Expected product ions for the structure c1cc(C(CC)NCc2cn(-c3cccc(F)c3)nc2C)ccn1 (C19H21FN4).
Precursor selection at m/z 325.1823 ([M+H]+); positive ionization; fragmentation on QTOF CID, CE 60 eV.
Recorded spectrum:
68.049/153 [C4H6N+]; 75.023/198 [C6H3+]; 80.049/429 [C5H6N+]; 95.029/711 [C6H4F+]; 101.039/788 [C8H5+]; 107.061/537 [C6H7N2+]; 108.081/92 [C7H10N+]; 121.045/301; 122.041/359; 128.050/400; 136.056/201; 146.040/257 [C9H5FN+]; 146.053/125; 148.056/1000; 153.035/95; 162.072/91; 173.051/116 [C10H6FN2+]; 174.058/116 [C10H7FN2+]; 189.083/679 [C11H10FN2+]
CCS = 174.8
